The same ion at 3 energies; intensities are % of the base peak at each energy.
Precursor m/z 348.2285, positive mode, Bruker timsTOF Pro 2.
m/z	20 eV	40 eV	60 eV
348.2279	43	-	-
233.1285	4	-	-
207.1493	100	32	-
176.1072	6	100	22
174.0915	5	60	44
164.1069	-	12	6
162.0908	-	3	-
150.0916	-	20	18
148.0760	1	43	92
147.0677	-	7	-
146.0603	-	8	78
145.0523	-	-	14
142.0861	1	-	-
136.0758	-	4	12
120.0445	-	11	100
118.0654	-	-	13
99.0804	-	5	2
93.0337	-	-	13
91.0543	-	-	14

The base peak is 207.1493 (C12H19N2O+) when the collision energy is low and 120.0445 (C7H6NO+) when it is high.
adduct: [M+H]+
fragments: 207.1493 C12H19N2O+; 176.1072 C11H14NO+; 174.0915 C11H12NO+; 164.1069 C10H14NO+; 150.0916 C9H12NO+; 148.0760 C9H10NO+; 146.0603 C9H8NO+; 145.0523 C9H7NO+
formula: C19H29N3O3
name: 1-[(4-ethyl-3,4-dihydro-2H-1,4-benzoxazin-2-yl)methyl]-1-methyl-3-[1-(oxolan-2-yl)ethyl]urea
smiles: CCN1CC(CN(C)C(=O)NC(C)C2CCCO2)Oc2ccccc21
